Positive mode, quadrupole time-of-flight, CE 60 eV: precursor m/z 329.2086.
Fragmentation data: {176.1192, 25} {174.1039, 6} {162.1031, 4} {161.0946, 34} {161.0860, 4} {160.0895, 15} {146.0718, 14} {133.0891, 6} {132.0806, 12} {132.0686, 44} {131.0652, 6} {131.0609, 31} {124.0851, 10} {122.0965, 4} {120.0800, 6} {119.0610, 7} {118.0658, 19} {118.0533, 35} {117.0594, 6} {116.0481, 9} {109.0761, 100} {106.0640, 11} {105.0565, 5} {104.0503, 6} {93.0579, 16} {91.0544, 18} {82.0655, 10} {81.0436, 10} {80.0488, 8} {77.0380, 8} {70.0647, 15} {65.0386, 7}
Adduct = [M+H]+
Neutral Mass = 328.2012
Precursor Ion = C17H25N6O+
Fragments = 132.0686 C8H8N2+; 118.0533 C7H6N2+; 109.0761 C6H9N2+
Diagnostic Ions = 70.0647 = pyrrolinium (proline/pyrrolidine immonium)
Formula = C17H24N6O
Rdbe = 9
Groups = amide, aniline nitrogen, pyrrolidine, pyrazole
Smiles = C(=O)(Cc1cn(C)nc1C)N1CCCC1c1ccc(N(C)C)nn1
